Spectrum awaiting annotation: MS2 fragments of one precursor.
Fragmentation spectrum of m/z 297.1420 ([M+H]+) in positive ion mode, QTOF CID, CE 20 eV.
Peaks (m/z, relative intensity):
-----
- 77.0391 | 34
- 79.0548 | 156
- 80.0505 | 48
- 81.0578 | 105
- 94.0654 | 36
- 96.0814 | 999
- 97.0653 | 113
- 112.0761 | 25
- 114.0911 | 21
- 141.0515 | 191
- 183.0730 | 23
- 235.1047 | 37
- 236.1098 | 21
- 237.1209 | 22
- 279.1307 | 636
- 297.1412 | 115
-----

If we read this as [M+H]+, the neutral should be 297.1420 - 1.0073 = 296.1347 Da.
Taking C15H18F2N2O2 from the 28 candidates at 10 ppm (+3.7 ppm error, RDBE 7).
With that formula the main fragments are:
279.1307 C15H17F2N2O+, loss of water (H2O)
235.1047 C13H13F2N2+, loss of C2H6O2
141.0515 C8H7F2+, loss of C7H12N2O2
97.0653 C6H9O+, loss of C9H10F2N2O
96.0814 C6H10N+, loss of C9H9F2NO2
94.0654 C6H8N+, loss of C9H11F2NO2
81.0578 C5H7N+, loss of C10H12F2NO2
79.0548 C6H7+, loss of C9H12F2N2O2
77.0391 C6H5+, loss of C9H14F2N2O2; phenyl
Fragmentation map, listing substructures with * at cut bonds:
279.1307 *C1(C2CC2)CN(C(=O)NCCc2cccc(F)c2F)C1
141.0515 *CCc1cccc(F)c1F
97.0653 *CC(O)(C*)C1CC1
96.0814 *N1CC(*)(C2CC2)C1
Conclusion: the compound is N(CCc1cccc(F)c1F)C(=O)N1CC(O)(C2CC2)C1, formula C15H18F2N2O2.
